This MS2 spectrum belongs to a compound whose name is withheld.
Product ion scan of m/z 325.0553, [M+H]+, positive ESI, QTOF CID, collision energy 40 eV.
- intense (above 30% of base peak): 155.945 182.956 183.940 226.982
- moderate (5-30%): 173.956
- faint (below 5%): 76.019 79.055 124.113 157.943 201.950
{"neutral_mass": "324.0473", "precursor_ion": "C14H18BrN2O2+", "fragments": "226.982 C8H8BrN2O+; 183.940 C6H3BrNO+; 182.956 C6H4BrN2+; 155.945 C5H3BrN+; 79.055 C6H7+", "formula": "C14H17BrN2O2", "rdbe": "7", "groups": "amide, pyridine, morpholine, aryl bromide", "smiles": "O=C(c1ncccc1Br)N1CCOC2CCCCC21", "name": "4-(3-bromopyridine-2-carbonyl)-octahydro-2H-1,4-benzoxazine"}
